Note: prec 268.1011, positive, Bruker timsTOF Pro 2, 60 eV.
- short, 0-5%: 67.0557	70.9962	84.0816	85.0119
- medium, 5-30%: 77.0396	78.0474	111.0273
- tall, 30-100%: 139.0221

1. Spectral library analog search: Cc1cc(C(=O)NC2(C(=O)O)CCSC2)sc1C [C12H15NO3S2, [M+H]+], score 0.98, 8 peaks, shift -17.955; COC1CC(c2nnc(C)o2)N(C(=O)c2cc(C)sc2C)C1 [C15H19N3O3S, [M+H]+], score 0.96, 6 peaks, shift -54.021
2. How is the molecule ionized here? [M+H]+
3. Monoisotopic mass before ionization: 267.0929
4. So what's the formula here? C13H17NO3S
5. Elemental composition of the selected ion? C13H18NO3S+
6. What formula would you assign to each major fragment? 139.0221 C7H7OS+; 111.0273 C6H7S+; 78.0474 C6H6+; 77.0396 C6H5+; 67.0557 C5H7+
7. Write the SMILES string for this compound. Cc1cc(C(=O)N2CCCCC2C(=O)O)sc1C
